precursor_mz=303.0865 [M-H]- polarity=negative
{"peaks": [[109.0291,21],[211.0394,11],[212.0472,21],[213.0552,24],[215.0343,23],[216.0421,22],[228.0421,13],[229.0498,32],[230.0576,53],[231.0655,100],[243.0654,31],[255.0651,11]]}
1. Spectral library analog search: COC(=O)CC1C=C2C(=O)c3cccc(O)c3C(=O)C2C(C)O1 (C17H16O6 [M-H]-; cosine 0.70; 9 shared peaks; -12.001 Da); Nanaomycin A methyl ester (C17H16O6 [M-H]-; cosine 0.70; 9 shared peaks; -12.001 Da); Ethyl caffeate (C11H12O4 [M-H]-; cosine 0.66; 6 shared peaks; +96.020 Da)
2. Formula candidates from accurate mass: C11H16F4O5 (+1.3 ppm), C9H13FN6O5 (+2.1 ppm), C10H9FN10O (-2.3 ppm), C16H16O6 (-3.0 ppm), C8H18ClFN4O5 (-3.9 ppm); 25 CHNOPSFCl formulas within 5 ppm
3. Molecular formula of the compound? C16H16O6
4. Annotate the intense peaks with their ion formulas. 243.0654 C14H11O4-; 231.0655 C13H11O4-; 230.0576 C13H10O4-; 229.0498 C13H9O4-; 216.0421 C12H8O4-; 215.0343 C12H7O4-; 213.0552 C13H9O3-; 212.0472 C13H8O3-
5. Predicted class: Organooxygen compounds / Ethers
6. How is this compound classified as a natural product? Shikimates and Phenylpropanoids; Isoflavonoids
7. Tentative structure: Oc1cc2c(cc1O)CC(O)(CO)COc1cc(O)ccc1-2
8. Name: (R)-7-(Hydroxymethyl)-7,8-dihydro-6H-dibenzo[b,d]oxocine-3,7,10,11-tetraol
9. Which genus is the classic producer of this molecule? Biancaea
10. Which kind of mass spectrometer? Orbitrap ID-X
11. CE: NCE 45
